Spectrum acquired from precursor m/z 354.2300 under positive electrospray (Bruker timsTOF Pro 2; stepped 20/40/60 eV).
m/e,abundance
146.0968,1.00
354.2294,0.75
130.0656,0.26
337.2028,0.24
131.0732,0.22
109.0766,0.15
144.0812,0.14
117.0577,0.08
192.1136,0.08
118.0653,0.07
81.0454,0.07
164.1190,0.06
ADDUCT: [M+H]+
CANDIDATE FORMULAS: C16H35NO5S (-2.5 ppm), C12H29ClFN9 (+2.5 ppm), C20H27N5O (+3.3 ppm), C17H33F2NO2S (+7.7 ppm); 21 CHNOPSFCl formulas within 10 ppm
FORMULA: C20H27N5O
FRAGMENTS: 337.2028 C20H25N4O+, 192.1136 C10H14N3O+, 146.0968 C10H12N+, 144.0812 C10H10N+, 131.0732 C9H9N+, 130.0656 C9H8N+, 117.0577 C8H7N+, 109.0766 C6H9N2+
NEUTRAL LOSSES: H3N (ammonia) to 337.2028
RDBE: 10
SMILES: n1cccc2c1CCC(NC1CCC(=O)NC1c1ccnn1CC)CC2
